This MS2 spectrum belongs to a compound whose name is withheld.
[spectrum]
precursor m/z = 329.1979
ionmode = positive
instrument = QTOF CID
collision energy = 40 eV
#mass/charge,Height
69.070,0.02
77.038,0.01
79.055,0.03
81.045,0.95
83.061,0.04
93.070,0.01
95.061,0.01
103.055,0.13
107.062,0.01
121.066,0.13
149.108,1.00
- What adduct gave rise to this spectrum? [M+H]+
- Formula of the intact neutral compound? C18H24N4O2
- Inferred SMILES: O=C(NCc1ccn(C2CCCC2)n1)NC(CO)c1ccccc1
